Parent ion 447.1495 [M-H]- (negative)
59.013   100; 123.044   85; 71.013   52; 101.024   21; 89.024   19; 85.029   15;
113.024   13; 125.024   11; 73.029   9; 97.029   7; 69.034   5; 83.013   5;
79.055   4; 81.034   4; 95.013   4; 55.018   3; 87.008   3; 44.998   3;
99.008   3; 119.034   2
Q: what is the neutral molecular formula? C19H28O12
What's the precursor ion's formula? C19H27O12-
Hallmark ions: 113.024 = hexuronic-acid or hexose ring fragment; 59.013 = acetate or sugar cross-ring ion
Chemical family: Organic oxygen compounds / Organooxygen compounds
Annotated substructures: phenol, alcohol, glycoside, benzene ring
SMILES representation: O(CC1OC(Oc2cc(C)cc(O)c2)C(O)C(O)C1O)C1OC(CO)C(O)C(O)C1O
Name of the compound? Orcinol gentiobioside
What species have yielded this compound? Curculigo orchioides, Curculigo breviscapa
Instrument: Orbitrap ID-X
Energy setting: NCE 60%
